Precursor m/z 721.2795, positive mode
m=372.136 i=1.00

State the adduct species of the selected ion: [2M+Na]+. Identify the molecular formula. C17H23N3O3S. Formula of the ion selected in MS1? C34H46N6NaO6S2+. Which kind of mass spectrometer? Bruker timsTOF Pro 2. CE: stepped 20/40/60 eV. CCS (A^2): 264.0.
